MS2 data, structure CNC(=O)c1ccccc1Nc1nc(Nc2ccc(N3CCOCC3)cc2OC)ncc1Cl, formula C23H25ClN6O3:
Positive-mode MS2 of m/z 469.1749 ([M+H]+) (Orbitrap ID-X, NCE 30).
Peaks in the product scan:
high (above 30% of base peak): 403.1641; 438.1325 [C22H21ClN5O3+]
mid (5-30%): 372.1456 [C21H18N5O2+]; 402.1561 [C22H20N5O3+]; 469.1734 [C23H26ClN6O3+]
low (below 5%): 193.1093; 407.1067
